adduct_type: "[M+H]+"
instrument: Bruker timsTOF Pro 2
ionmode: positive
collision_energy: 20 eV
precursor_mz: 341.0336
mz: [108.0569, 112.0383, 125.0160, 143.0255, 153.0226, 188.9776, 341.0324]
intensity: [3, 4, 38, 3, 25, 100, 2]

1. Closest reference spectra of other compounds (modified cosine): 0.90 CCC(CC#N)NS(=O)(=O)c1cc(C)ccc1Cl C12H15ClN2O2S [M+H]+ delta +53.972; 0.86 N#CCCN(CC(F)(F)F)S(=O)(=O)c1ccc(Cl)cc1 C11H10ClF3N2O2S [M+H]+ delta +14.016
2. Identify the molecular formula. C12H12ClF3N2O2S
3. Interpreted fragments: 188.9776 C7H6ClO2S+
4. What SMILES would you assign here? Cc1ccc(Cl)c(S(=O)(=O)N(CCC#N)CC(F)(F)F)c1
